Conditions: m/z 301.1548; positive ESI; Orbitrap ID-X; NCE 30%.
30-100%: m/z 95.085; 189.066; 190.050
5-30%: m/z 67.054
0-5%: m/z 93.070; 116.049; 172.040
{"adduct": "[M+H]+", "neutral_mass": "300.1474", "formula": "C17H20N2O3", "precursor_ion": "C17H21N2O3+", "fragments": "190.050 C10H8NO3+; 189.066 C10H9N2O2+; 95.085 C7H11+; 67.054 C5H7+", "smiles": "O=C(NC1CCC(CO)CC1)c1coc(-c2ccccc2)n1", "name": "2-phenyl-N-[(1r,4r)-4-(hydroxymethyl)cyclohexyl]-1,3-oxazole-4-carboxamide"}
